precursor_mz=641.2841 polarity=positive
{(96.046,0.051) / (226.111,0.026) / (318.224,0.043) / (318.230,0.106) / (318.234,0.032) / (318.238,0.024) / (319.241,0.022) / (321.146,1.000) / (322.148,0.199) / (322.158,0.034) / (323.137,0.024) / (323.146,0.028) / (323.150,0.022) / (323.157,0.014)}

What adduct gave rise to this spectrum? [2M+H]+
Best-fit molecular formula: C16H20N2O5
Which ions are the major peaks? 321.146 C16H21N2O5+, 96.046 C5H6NO+
What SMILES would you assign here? C12(C(=O)O)CCOCC1CN(C(=O)C(C)Oc1cccnc1)C2
Instrument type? Bruker timsTOF Pro 2
Collision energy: 40 eV
